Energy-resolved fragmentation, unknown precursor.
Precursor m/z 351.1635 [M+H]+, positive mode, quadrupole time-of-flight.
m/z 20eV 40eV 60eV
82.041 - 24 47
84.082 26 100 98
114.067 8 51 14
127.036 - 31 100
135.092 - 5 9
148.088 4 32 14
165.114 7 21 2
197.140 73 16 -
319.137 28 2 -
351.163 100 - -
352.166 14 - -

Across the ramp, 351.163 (C17H21F2N4O2+) is the base peak at the low end and 127.036 (C7H5F2+) at the high end.
Formula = C17H20F2N4O2
Smiles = COCc1n[nH]c(C2CCCCN2C(=O)Cc2cccc(F)c2F)n1
